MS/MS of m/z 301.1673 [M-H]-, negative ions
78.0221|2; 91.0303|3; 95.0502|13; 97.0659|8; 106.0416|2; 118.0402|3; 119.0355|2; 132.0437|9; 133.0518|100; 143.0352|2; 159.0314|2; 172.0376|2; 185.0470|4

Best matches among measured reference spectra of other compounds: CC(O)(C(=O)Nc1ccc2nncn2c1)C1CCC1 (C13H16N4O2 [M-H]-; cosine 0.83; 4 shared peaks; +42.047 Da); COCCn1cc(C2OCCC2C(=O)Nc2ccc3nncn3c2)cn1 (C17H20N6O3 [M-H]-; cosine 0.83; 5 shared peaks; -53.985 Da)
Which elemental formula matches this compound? C16H22N4O2
Annotated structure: CCC(OC1CCCCC1)C(=O)Nc1ccc2nncn2c1
Instrument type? Bruker timsTOF Pro 2
CE: 60 eV
CCS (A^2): 180.1
